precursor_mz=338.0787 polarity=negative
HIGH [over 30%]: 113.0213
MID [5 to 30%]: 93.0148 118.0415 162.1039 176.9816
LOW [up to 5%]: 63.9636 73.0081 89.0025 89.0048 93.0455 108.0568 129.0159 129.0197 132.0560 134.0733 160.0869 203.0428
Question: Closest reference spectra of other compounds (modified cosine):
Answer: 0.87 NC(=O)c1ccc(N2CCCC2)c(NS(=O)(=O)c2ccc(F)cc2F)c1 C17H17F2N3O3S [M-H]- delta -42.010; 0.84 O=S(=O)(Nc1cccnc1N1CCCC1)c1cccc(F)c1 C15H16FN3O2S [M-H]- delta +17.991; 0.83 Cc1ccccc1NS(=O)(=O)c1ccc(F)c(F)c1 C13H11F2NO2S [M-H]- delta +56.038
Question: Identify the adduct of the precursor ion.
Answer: [M-H]-
Question: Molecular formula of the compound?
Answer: C15H15F2N3O2S
Question: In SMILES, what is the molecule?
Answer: O=S(=O)(Nc1cccnc1N1CCCC1)c1ccc(F)c(F)c1
Question: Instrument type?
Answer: Bruker timsTOF Pro 2
Question: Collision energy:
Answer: 60 eV
Question: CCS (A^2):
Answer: 171.8
